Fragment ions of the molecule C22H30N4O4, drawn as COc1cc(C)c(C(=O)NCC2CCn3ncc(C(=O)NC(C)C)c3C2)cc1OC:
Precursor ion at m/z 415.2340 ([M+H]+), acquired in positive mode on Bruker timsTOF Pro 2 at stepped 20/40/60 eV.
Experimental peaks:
strong (>30%): 179.0714 [C10H11O3+] 356.1612 [C19H22N3O4+]
medium (5-30%): 136.0528 [C6H6N3O+] 151.0765 [C9H11O2+] 161.0721 [C9H9N2O+] 415.2352 [C22H31N4O4+]
Ion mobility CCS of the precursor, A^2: 202.6
